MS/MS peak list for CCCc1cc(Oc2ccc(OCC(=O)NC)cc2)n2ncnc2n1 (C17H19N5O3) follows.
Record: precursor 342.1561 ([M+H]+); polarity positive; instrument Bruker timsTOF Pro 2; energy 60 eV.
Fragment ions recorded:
│ Product m/z │ Relative │ assignment │
│ 77.0397 │ 19 │ C6H5+ │
│ 79.0552 │ 11 │ C6H7+ │
│ 82.0533 │ 34 │  │
│ 95.0615 │ 86 │  │
│ 104.0378 │ 6 │  │
│ 107.0486 │ 90 │ C7H7O+ │
│ 120.0447 │ 6 │ C7H6NO+ │
│ 120.0566 │ 11 │  │
│ 134.0596 │ 12 │ C8H8NO+ │
│ 134.0720 │ 23 │  │
│ 135.0796 │ 20 │  │
│ 137.0830 │ 33 │ C6H9N4+ │
│ 147.0673 │ 8 │ C7H7N4+ │
│ 162.0908 │ 100 │  │
│ 179.0931 │ 12 │ C8H11N4O+ │
│ 187.0636 │ 11 │  │
│ 199.0623 │ 6 │ C10H7N4O+ │
│ 242.0802 │ 9 │  │
│ 254.1170 │ 7 │  │
│ 283.1198 │ 8 │ C15H15N4O2+ │
CCS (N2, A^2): 189.3
